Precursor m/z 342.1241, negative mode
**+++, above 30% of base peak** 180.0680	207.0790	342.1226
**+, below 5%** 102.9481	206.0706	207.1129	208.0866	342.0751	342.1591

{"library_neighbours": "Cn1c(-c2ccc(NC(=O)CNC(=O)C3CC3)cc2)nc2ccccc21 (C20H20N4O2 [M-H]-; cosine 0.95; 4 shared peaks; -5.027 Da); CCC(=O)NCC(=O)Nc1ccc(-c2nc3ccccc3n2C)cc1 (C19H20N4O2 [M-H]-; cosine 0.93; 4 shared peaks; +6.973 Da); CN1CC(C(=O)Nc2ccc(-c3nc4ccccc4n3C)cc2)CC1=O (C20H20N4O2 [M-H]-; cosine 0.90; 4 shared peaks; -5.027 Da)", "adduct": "[M-H]-", "candidate_formulas": "C16H18ClN7 (+0.5 ppm), C21H17N3O2 (-2.0 ppm), C12H19FN7O2P (-2.4 ppm), C13H19ClFN7O (-2.9 ppm), C14H22F4NO2P (-3.1 ppm); 31 CHNOPSFCl formulas within 5 ppm", "formula": "C21H17N3O2", "rdbe": "15", "smiles": "c1cc(NCc2ccc3c(c2)OCO3)cc(-c2nc3ccccc3[nH]2)c1", "instrument": "Orbitrap ID-X", "collision_energy": "NCE 20/45/60 merged"}
